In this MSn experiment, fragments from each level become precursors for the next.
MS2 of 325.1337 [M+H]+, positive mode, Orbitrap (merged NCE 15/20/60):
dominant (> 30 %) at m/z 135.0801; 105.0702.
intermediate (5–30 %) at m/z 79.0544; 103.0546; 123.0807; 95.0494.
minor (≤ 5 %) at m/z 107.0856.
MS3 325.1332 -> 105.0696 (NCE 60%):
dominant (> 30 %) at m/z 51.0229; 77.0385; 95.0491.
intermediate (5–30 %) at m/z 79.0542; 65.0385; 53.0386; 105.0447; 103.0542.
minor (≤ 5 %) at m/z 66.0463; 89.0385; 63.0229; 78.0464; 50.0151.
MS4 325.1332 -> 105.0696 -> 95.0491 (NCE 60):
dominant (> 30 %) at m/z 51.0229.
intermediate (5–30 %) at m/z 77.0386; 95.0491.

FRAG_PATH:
C14H21N4O3S+ -(C6H12N4O3S)-> C8H9+
Question: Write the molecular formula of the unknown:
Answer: C14H20N4O3S
Question: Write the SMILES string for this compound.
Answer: COc1ccc(C)cc1Cn1nnc(C(C)(C)S(C)(=O)=O)n1
